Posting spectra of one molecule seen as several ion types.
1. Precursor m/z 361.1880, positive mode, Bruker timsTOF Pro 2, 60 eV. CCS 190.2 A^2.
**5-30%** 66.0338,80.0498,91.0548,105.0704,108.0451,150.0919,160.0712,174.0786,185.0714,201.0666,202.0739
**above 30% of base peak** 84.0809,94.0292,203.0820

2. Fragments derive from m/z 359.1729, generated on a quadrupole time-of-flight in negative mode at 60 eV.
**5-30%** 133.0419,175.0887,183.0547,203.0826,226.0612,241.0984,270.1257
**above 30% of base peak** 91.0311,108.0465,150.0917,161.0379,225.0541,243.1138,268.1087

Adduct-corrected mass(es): 360.1807 from 361.1880 as [M+H]+, 360.1802 from 359.1729 as [M-H]-.
Formula: C18H24N4O4
Fragments: from the [M+H]+ precursor, 203.0820 C11H11N2O2+; 202.0739 C11H10N2O2+; 108.0451 C6H6NO+; 94.0292 C5H4NO+; 84.0809 C5H10N+
Smiles: COC1CC(c2nnc(C)o2)N(C(=O)c2cc(O)nc(CC(C)C)c2)C1
Name: 4-[(2R,4R)-4-methoxy-2-(5-methyl-1,3,4-oxadiazol-2-yl)pyrrolidine-1-carbonyl]-6-(2-methylpropyl)pyridin-2-ol
